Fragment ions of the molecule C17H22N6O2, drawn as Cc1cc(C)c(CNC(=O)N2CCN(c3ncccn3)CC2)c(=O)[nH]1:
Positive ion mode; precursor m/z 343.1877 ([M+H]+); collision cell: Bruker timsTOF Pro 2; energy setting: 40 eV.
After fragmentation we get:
strong (>30%): 136.077 [C8H10NO+]
medium (5-30%): 108.082 [C7H10N+] 122.072 [C6H8N3+] 165.114 [C8H13N4+]
Collision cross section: 187.8
